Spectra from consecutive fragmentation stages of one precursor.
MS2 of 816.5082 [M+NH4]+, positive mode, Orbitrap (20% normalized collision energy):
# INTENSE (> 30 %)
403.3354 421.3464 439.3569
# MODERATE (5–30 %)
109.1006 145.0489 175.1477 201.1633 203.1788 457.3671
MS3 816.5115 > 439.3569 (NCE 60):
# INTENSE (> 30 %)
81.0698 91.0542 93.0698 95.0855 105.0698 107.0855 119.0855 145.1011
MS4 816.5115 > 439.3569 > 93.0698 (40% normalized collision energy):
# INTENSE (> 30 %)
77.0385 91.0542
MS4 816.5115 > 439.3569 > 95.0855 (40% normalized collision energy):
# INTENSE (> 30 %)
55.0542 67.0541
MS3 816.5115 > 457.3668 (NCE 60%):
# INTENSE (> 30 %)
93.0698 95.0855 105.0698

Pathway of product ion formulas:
C42H74NO14+ -(C12H27NO12)-> C30H47O2+ -(C23H38O2)-> C7H9+
C42H74NO14+ -(C12H27NO12)-> C30H47O2+ -(C23H36O2)-> C7H11+
C42H74NO14+ -(C12H25NO11)-> C30H49O3+
Formula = C42H70O14
Class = Lipids and lipid-like molecules > Steroids and steroid derivatives > Steroidal glycosides
Smiles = CC(=CCCC(CO)C1CCC2(C)C3CCC4C(C)(C)C(OC5OC(CO)C(O)C(O)C5O)CC(O)C45CC35CCC12C)COC1OC(CO)C(O)C(O)C1O
Name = (24Z)-26-(Hexopyranosyloxy)-1,21-dihydroxy-9,19-cyclolanost-24-en-3-yl hexopyranoside
